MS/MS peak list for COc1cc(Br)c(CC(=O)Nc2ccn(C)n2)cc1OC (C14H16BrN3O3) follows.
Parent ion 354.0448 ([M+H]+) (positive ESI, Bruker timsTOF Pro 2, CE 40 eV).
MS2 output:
# Dominant (above 30% of base peak)
98.0717 [C4H8N3+]	178.0630	228.9866 [C9H10BrO2+]
# Intermediate (5-30%)
96.0561 [C4H6N3+]	97.0637	107.0498 [C7H7O+]	108.0562 [C5H6N3+]	124.0508 [C5H6N3O+]	135.0444 [C8H7O2+]	150.0672	151.0760 [C9H11O2+]	163.0399	246.1240 [C13H16N3O2+]
